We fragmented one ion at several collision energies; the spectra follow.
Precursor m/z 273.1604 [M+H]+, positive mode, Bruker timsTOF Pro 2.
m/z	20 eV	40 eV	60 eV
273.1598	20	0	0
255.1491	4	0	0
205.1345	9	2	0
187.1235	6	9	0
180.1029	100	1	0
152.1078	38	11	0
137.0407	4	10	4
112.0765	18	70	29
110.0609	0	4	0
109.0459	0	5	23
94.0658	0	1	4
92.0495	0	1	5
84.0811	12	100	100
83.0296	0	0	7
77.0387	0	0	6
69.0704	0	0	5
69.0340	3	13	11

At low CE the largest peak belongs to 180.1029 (C10H14NO2+); by high CE, 84.0811 (C5H10N+) is largest.
fragments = 180.1029 C10H14NO2+, 152.1078 C9H14NO+, 112.0765 C6H10NO+, 84.0811 C5H10N+, 69.0340 C4H5O+
formula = C16H20N2O2
smiles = C(=O)(Nc1ccccc1)C1CCN(C(=O)C2CC2)CC1
